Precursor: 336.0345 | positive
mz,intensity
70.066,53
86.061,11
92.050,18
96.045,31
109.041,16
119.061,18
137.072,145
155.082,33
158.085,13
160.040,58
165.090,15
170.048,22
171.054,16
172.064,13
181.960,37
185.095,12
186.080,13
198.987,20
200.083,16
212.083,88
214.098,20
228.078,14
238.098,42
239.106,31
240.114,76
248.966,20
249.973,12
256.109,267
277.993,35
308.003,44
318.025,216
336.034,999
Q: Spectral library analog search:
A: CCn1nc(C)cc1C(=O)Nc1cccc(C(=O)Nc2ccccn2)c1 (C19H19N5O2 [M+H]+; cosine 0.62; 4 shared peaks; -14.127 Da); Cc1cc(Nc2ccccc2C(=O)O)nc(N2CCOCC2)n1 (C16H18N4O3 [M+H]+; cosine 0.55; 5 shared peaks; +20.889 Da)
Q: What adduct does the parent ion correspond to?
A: [M+H]+
Q: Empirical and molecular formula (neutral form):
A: C14H14BrN3O2
Q: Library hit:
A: (3S)-1-[6-(2-bromophenoxy)pyrimidin-4-yl]pyrrolidin-3-ol
Q: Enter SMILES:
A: OC1CCN(c2cc(Oc3ccccc3Br)ncn2)C1
Q: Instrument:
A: Bruker timsTOF Pro 2
Q: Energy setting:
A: 40 eV
Q: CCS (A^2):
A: 167.1
